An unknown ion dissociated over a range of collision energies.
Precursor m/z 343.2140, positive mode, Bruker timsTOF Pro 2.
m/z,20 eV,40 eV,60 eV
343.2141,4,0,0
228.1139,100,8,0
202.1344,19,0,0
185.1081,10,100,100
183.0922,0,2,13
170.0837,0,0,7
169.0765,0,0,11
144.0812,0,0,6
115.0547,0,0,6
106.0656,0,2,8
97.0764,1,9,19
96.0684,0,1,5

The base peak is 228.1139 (C13H14N3O+) when the collision energy is low and 185.1081 (C12H13N2+) when it is high.
{"adduct": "[M+H]+", "fragments": "228.1139 C13H14N3O+; 202.1344 C12H16N3+; 185.1081 C12H13N2+; 183.0922 C12H11N2+; 169.0765 C11H9N2+; 97.0764 C5H9N2+", "formula": "C19H26N4O2", "smiles": "Cn1ccnc1CC(NC(=O)NC1(CO)CCCC1)c1ccccc1", "name": "3-[1-(hydroxymethyl)cyclopentyl]-1-[2-(1-methyl-1H-imidazol-2-yl)-1-phenylethyl]urea"}
